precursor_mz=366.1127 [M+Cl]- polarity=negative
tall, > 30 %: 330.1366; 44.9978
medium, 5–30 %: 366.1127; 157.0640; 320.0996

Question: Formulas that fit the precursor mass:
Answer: C19H17N5O (0.0 ppm), C13H22ClF4N3 (-1.6 ppm), C9H26N5O4PS (-3.1 ppm); 22 CHNOPSFCl formulas within 5 ppm
Question: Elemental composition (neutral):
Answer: C19H17N5O
Question: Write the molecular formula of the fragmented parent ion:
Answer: C19H17ClN5O-
Question: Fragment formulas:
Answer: 330.1366 C19H16N5O-, 157.0640 C9H7N3-
Question: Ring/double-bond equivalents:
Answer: 14
Question: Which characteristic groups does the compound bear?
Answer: amide; nitrile; benzene ring
Question: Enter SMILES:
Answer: c1ccccc1-c1nnc(CCNC(=O)c2cccc(C#N)c2)n1C
Question: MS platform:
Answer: Orbitrap ID-X
Question: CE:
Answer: NCE 15/20/60 merged
